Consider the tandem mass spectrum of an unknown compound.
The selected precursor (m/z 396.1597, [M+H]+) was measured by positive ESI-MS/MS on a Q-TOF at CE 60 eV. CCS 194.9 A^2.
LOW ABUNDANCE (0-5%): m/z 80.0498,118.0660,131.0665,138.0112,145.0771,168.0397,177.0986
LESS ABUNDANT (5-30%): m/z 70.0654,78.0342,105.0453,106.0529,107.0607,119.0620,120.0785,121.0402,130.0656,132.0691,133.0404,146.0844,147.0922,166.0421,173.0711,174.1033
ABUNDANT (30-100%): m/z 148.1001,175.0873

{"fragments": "175.0873 C10H11N2O+; 148.1001 C9H12N2+; 133.0404 C7H5N2O+", "formula": "C21H22ClN5O", "rdbe": "13", "groups": "amide, aniline nitrogen, benzene ring, pyridine, pyrrolidine, pyrazole, aryl chloride", "smiles": "n1cc(C(=O)Nc2cnn(-c3ccccc3Cl)c2CC)ccc1N1CCCC1"}
